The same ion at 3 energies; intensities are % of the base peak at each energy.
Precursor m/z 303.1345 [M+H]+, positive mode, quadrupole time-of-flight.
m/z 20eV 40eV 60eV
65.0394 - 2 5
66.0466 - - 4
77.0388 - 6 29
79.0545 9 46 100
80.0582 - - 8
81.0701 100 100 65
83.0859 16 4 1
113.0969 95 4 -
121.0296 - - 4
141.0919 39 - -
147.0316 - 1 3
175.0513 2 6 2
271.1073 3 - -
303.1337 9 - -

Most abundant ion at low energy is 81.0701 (C6H9+); at high energy it is 79.0545 (C6H7+).
FORMULA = C16H18N2O4
SMILES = COCCC1(c2nc(-c3ccc4c(c3)OCO4)no2)CCC1
